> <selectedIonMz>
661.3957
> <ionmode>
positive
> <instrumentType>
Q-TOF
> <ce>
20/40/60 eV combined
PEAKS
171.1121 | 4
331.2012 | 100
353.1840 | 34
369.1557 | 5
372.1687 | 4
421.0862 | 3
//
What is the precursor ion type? [2M+H]+
Formula: C19H26N2O3
Exercise: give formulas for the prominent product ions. 331.2012 C19H27N2O3+; 171.1121 C8H15N2O2+
Functional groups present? amide; carbamate; benzene ring; pyrrolidine
Proper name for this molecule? 3-({1-[2-(2,4,6-trimethylphenyl)acetyl]pyrrolidin-3-yl}methyl)-1,3-oxazolidin-2-one
Any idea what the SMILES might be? Cc1cc(C)c(CC(=O)N2CCC(CN3CCOC3=O)C2)c(C)c1
